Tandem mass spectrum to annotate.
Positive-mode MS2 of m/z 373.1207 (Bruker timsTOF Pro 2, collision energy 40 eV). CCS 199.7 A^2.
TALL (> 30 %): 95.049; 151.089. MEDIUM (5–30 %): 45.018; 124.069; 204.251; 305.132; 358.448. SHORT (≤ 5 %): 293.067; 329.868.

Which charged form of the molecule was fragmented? [M+H]+
MolecularFormula: C19H20N2O4S
Substructures: secondary amine; benzene ring; pyridine; furan
Canonical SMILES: CC(NCc1cccnc1Oc1cccc(S(C)(=O)=O)c1)c1ccoc1
Compound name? [1-(furan-3-yl)ethyl]({[2-(3-methanesulfonylphenoxy)pyridin-3-yl]methyl})amine
